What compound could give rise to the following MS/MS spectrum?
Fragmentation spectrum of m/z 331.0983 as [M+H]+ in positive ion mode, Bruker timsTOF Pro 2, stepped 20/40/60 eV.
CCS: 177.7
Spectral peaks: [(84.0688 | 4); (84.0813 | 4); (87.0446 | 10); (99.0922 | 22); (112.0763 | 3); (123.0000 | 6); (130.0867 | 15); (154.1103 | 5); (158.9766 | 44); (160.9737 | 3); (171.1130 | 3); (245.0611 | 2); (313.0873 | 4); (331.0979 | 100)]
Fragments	158.9766 C7H5Cl2+; 130.0867 C6H12NO2+; 123.0000 C7H4Cl+; 99.0922 C5H11N2+; 87.0446 C4H7O2+
Formula	C15H20Cl2N2O2
Rdbe	6
Smiles	O=C(O)CCCN1CCN(Cc2cccc(Cl)c2Cl)CC1
